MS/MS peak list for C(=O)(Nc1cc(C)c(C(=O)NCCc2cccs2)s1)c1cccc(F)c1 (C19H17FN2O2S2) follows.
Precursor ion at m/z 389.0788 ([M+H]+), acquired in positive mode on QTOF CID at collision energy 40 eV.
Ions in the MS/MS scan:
major [30-100%] | 123.0242 [C7H4FO+], 262.0340 [C13H9FNO2S+]
moderate [5-30%] | 95.0293 [C6H4F+], 111.0265 [C6H7S+]
minor [0-5%] | 141.0008
